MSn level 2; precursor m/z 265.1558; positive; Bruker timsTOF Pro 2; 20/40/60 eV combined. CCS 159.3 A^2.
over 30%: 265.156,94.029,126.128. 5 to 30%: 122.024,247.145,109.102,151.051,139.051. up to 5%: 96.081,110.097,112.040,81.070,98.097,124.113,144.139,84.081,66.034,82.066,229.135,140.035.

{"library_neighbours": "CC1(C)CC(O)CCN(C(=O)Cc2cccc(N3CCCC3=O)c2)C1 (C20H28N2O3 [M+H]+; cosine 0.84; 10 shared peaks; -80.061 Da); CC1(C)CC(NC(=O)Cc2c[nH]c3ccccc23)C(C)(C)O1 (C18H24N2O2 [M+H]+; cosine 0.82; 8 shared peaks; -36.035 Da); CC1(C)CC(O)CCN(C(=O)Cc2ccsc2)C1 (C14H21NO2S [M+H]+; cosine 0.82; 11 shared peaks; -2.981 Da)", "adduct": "[M+H]+", "neutral_mass": "264.1474", "formula": "C14H20N2O3", "precursor_ion": "C14H21N2O3+", "fragments": "247.145 C14H19N2O2+; 151.051 C7H7N2O2+; 139.051 C6H7N2O2+; 126.128 C8H16N+; 122.024 C6H4NO2+; 109.102 C8H13+; 94.029 C5H4NO+", "smiles": "CCC1(CO)CCCN(C(=O)c2cccc(=O)[nH]2)C1"}
